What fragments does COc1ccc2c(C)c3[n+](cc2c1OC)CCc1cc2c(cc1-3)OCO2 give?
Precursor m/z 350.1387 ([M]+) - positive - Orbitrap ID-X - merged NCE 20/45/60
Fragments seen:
<peak_mz>289.1097 292.0968 306.1123 318.1121 320.0913 332.0915 334.1070 335.1149 350.1383</peak_mz>
<intensity>0.03 0.15 0.28 0.09 0.10 0.04 0.38 0.21 1.00</intensity>
<ann>"C19H15NO2+" "C18H14NO3+" "C19H16NO3+" "C20H16NO3+" "C19H14NO4+" "" "C20H16NO4+" "C20H17NO4+" "C21H20NO4+"</ann>
